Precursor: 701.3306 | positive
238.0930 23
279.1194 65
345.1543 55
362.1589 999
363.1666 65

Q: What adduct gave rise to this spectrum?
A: [2M+Na]+
Q: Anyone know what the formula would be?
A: C18H21N5O2
Q: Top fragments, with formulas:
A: 362.1589 C18H21N5NaO2+
Q: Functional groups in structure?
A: alcohol; nitrile; pyridine; piperidine
Q: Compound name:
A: 2-{3-[(3-cyclopropyl-1,2,4-oxadiazol-5-yl)methyl]-3-hydroxypiperidin-1-yl}-6-methylpyridine-3-carbonitrile
Q: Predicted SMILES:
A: Cc1ccc(C#N)c(N2CCCC(O)(Cc3nc(C4CC4)no3)C2)n1
Q: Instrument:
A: Bruker timsTOF Pro 2
Q: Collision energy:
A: 60 eV
Q: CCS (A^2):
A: 259.8
